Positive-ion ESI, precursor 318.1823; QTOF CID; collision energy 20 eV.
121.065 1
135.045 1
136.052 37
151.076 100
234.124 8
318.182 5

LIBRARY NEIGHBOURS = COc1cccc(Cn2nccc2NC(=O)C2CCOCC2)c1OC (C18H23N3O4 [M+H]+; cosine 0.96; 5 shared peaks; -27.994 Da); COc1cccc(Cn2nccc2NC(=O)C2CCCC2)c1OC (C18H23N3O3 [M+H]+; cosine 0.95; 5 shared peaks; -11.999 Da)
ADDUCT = [M+H]+
NEUTRAL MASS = 317.1739
FORMULA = C17H23N3O3
SMILES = COc1cccc(Cn2nccc2NC(=O)CC(C)C)c1OC
